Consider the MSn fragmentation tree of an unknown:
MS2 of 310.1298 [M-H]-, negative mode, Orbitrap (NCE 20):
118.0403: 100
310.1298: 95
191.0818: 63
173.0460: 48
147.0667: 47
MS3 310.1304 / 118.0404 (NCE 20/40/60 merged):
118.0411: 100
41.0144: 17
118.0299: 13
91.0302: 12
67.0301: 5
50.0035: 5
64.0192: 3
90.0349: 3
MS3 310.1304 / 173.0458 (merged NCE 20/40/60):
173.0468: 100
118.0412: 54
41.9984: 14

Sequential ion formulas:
C16H16N5O2-, minus C10H12N2O2 gives C6H4N3-
C16H16N5O2-, minus C8H11NO gives C8H5N4O-
- What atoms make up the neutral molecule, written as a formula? C16H17N5O2
- Connectivity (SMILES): COc1ccc(CNC(=O)NCc2nnc3ccccn23)cc1
- Which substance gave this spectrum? 1-(4-methoxybenzyl)-3-([1,2,4]triazolo[4,3-a]pyridin-3-ylmethyl)urea
